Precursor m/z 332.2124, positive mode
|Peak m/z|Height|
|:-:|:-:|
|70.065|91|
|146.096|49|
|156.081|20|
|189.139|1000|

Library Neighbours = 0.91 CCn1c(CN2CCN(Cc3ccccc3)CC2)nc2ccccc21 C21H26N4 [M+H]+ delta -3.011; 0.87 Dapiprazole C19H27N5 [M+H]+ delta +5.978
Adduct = [M+H]+
Formula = C22H25N3
Precursor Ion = C22H26N3+
Class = Piperazines
Smiles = C(Cc1ccc2ccccc2n1)N1CCN(c2cccc(C)c2)CC1
Name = Centhaquine
Instrument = Orbitrap ID-X
Collision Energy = 30% (normalized)
